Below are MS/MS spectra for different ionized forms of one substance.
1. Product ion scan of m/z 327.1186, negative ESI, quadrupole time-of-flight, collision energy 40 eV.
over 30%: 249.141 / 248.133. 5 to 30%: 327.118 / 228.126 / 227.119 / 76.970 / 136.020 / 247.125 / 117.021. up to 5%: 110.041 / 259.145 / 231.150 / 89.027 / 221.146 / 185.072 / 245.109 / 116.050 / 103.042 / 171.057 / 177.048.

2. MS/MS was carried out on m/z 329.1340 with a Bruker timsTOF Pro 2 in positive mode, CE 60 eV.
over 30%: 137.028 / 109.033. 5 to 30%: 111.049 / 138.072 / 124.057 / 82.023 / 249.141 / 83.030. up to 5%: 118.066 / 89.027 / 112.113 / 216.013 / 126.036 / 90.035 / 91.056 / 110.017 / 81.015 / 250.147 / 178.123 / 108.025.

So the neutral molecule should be 328.1259 from 327.1186 as [M-H]-, 328.1267 from 329.1340 as [M+H]+.
{"formula": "C15H21FN2O3S", "fragments": "from the [M-H]- precursor, 249.141 C14H18FN2O-; 248.133 C14H17FN2O-; 228.126 C14H16N2O-; 227.119 C14H15N2O-; 76.970 CHO2S-", "smiles": "O=S(C)(=O)Nc1cc(C(=O)N2CCCC(C)CC2)ccc1F"}
